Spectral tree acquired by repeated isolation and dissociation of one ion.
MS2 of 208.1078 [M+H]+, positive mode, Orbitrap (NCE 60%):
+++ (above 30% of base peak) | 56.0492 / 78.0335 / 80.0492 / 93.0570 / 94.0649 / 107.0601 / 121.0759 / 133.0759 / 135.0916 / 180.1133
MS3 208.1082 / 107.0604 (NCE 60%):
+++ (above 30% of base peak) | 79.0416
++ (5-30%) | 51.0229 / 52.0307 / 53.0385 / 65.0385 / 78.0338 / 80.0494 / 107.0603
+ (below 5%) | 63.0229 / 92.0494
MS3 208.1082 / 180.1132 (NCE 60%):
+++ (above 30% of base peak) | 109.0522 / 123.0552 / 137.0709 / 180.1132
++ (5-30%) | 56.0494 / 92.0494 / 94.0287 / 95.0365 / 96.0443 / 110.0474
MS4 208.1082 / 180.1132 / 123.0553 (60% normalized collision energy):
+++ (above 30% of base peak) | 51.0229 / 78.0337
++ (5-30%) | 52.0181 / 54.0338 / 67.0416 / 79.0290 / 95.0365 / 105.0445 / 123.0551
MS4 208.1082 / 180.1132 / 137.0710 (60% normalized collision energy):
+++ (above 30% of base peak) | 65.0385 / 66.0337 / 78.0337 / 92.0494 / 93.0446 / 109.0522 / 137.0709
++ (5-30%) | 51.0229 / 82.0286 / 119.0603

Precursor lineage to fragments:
C10H14N3O2+, minus C4H7NO2 gives C6H7N2+
C10H14N3O2+, minus CO gives C9H14N3O+, minus C3H7N gives C6H7N2O+
C10H14N3O2+, minus CO gives C9H14N3O+, minus C2H5N gives C7H9N2O+
1. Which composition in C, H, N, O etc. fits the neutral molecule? C10H13N3O2
2. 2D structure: O=C(O)c1cc(N2CCNCC2)ccn1
3. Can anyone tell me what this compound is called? 4-(piperazin-1-yl)pyridine-2-carboxylic acid
